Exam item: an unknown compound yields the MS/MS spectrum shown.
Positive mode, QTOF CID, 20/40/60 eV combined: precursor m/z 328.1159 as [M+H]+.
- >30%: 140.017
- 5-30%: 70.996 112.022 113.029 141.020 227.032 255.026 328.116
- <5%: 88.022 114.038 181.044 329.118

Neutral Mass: 327.1075
Precursor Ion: C14H22N3O2S2+
Fragments: 255.026 C10H11N2O2S2+; 227.032 C9H11N2OS2+; 140.017 C6H6NOS+; 112.022 C5H6NS+; 70.996 C3H3S+
Formula: C14H21N3O2S2
Rdbe: 6
Groups: amide; thioether; thiazole
Smiles: CC(C)(C)NC(=O)C1CSCN1C(=O)c1sc(C)nc1C
